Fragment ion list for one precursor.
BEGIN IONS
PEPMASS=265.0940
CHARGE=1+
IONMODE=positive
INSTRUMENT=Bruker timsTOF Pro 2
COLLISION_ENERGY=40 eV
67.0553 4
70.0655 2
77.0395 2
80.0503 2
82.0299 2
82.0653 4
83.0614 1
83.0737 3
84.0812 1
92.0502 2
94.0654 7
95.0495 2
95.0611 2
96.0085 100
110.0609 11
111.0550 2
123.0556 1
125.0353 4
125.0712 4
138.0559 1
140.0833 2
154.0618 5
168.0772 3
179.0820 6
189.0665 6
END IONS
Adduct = [M+H]+
Formula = C11H12N4O4
Smiles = O=C(c1ccon1)N1CCCC(c2n[nH]c(=O)o2)C1
